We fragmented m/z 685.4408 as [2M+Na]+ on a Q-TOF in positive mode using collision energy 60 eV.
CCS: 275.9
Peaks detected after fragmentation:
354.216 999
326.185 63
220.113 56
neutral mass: 331.2260
formula: C19H29N3O2
smiles: CC(=O)NC(CC1CCC1)C(=O)NCC(C)(C)c1ncccc1C
